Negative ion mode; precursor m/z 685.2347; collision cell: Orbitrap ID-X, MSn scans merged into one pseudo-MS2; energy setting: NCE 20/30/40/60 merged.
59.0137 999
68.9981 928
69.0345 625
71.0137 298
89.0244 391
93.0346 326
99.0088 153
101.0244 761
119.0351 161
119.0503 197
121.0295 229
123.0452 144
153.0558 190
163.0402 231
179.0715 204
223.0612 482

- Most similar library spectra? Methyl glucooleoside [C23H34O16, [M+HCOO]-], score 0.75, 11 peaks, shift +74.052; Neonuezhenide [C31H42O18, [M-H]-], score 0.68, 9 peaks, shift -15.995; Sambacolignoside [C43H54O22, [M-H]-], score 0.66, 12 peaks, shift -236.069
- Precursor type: [M-H]-
- What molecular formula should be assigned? C31H42O17
- Ion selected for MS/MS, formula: C31H41O17-
- Assign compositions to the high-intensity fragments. 101.0244 C4H5O3-, 68.9981 C3HO2-, 59.0137 C2H3O2-
- Ontology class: Lipids and lipid-like molecules > Saccharolipids
- Suggested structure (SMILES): CC=C1C(OC2OC(CO)C(O)C(O)C2O)OC=C(C(=O)OC)C1CC(=O)OCC1OC(OCCc2ccc(O)cc2)C(O)C(O)C1O
- Record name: Nuezhenide
